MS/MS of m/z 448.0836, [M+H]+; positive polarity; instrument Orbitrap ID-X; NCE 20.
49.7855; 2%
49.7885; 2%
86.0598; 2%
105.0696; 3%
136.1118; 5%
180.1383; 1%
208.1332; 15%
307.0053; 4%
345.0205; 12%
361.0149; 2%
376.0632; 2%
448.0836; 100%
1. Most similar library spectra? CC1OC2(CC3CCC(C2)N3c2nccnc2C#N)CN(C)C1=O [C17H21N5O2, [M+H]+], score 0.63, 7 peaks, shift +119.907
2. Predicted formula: C18H21BrF3N3O2
3. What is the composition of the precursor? C18H22BrF3N3O2+
4. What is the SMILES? CC1OC2(CC3CCC(C2)N3c2ncc(C(F)(F)F)cc2Br)CN(C)C1=O
